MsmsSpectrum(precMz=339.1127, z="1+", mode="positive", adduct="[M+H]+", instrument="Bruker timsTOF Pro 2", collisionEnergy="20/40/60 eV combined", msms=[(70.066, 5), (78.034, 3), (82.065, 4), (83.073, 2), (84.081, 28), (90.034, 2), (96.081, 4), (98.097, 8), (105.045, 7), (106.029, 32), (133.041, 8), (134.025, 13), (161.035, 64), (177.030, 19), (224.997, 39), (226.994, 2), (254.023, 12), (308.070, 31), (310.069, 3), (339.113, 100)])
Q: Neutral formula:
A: C14H18N4O4S
Q: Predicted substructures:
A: secondary amine; sulfonamide; benzene ring; pyrrolidine; pyrimidine
Q: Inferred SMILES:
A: CNCC1CCCN1S(=O)(=O)c1ccc2[nH]c(=O)[nH]c(=O)c2c1
